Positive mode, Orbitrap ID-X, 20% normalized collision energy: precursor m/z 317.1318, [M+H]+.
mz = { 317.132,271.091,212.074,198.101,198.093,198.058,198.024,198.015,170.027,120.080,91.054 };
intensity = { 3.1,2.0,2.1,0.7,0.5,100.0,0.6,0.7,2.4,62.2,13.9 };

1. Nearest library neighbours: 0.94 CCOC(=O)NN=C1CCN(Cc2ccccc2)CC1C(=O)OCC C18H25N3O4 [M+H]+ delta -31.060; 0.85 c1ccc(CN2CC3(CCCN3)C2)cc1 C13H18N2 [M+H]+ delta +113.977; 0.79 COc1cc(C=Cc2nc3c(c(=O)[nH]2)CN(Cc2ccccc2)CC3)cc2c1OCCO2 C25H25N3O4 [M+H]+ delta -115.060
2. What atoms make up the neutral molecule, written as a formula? C17H20N2O2S
3. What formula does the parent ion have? C17H21N2O2S+
4. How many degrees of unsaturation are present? 9
5. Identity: Tinoridine
6. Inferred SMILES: CCOC(=O)c1c(N)sc2c1CCN(Cc1ccccc1)C2
